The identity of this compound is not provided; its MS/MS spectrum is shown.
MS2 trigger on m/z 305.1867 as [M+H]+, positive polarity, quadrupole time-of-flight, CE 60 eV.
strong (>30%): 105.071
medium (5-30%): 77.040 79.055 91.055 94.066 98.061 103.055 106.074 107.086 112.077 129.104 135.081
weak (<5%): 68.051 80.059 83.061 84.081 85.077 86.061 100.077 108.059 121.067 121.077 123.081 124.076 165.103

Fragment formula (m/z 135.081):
C9H11O+
Elemental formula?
C17H24N2O3
Unsaturation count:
7
Which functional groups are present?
amide; secondary amine; benzene ring; morpholine; pyrrolidine
Proposed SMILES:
c1(C)c(C)cccc1OCCC(=O)N1CCOC2CNCC21
